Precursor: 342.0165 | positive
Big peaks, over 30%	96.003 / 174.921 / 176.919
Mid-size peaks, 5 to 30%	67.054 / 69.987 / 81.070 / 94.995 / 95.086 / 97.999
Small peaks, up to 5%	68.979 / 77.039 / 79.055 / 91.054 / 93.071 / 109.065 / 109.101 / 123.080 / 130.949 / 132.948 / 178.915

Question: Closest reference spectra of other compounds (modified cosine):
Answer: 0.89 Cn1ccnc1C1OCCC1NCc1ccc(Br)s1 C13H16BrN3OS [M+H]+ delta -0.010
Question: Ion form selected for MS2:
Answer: [M+H]+
Question: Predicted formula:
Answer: C14H16BrNO2S
Question: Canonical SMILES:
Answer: O=C1CC2(CCCCC2)C(=O)N1Cc1csc(Br)c1
Question: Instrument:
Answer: Bruker timsTOF Pro 2
Question: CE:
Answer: 60 eV
Question: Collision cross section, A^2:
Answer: 167.4
